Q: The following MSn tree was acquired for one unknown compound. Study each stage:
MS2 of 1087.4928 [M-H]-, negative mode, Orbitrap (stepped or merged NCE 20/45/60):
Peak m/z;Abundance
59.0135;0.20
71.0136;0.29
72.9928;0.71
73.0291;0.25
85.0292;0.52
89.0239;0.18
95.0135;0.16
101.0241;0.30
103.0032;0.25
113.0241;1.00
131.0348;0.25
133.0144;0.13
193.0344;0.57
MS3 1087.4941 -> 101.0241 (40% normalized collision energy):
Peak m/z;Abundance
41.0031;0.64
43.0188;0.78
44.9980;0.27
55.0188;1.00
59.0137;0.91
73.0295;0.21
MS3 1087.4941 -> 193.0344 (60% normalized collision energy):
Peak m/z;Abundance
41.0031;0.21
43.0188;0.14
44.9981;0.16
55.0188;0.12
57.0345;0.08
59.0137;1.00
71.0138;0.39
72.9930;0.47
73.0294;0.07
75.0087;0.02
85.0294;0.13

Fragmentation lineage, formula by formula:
C52H79O24- -(C48H74O21)-> C4H5O3-
C52H79O24- -(C46H70O17)-> C6H9O7-
{"formula": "C52H80O24", "class": "Prenol lipids / Terpene glycosides", "np_class": "Terpenoids; Triterpenoids; Oleanane triterpenoids", "smiles": "CC1OC(OC2C(OC(=O)C34CCC(C)(C)CC3C3=CCC5C6(C)CC(O)C(OC7OC(C(=O)O)C(O)C(O)C7O)C(C)(C(=O)O)C6CCC5(C)C3(C)CC4)OCC(O)C2O)C(O)C(O)C1OC1OCC(O)C(O)C1O", "name": "3-GluA-28-Xyl(1-4)Rha(1-2)Ara Medicagenic acid (NMR)", "main_family": "Fabaceae"}
